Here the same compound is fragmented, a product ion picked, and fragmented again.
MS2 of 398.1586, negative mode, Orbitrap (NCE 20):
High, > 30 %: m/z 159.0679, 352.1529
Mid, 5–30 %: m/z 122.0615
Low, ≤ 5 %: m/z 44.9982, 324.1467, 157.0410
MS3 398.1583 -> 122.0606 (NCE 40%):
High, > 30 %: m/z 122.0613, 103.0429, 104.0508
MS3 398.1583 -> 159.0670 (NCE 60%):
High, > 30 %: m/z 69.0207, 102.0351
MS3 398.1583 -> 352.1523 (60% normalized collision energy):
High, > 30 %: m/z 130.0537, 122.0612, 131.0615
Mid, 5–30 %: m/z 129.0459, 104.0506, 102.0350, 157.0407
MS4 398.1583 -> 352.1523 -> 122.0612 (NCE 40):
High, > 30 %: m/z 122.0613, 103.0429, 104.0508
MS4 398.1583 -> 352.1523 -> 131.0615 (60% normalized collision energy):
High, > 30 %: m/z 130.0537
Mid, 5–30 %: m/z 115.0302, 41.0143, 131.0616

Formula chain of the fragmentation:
C18H20N7O4- -(C11H12N6O3)-> C7H8NO-
C18H20N7O4- -(C10H13N3O4)-> C8H7N4-
C18H20N7O4- -(CH2O2)-> C17H18N7O2- -(C10H10N6O)-> C7H8NO-
C18H20N7O4- -(CH2O2)-> C17H18N7O2- -(C9H11N5O2)-> C8H7N2-
{"adduct": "[M+HCOO]-", "formula": "C17H19N7O2", "smiles": "c1(NC(=O)Cc2ccc(-n3cnnn3)cc2)cnn(CC2CCCO2)c1"}
